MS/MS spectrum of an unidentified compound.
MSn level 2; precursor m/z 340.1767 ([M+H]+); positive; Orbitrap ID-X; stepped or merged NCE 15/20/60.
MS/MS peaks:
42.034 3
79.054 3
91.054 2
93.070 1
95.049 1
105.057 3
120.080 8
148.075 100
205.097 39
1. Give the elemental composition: C18H21N5O2
2. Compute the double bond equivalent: 11
3. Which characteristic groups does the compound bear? amide, aniline nitrogen, benzene ring
4. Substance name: 4-(dimethylamino)-N-((3-(1-ethyl-1H-pyrrol-2-yl)-1,2,4-oxadiazol-5-yl)methyl)benzamide
5. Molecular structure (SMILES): N(Cc1nc(-c2cccn2CC)no1)C(=O)c1ccc(N(C)C)cc1
